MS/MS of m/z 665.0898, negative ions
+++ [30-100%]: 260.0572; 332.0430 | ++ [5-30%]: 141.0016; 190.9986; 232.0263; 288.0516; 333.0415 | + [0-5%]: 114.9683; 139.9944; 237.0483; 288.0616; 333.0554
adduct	[2M-H]-
neutral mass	333.0482
formula	C13H13F2NO5S
smiles	O=C(O)C1CCCN1C(=O)c1ccc(S(=O)(=O)C(F)F)cc1
instrument	Bruker timsTOF Pro 2
collision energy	stepped 20/40/60 eV
ccs	226.9
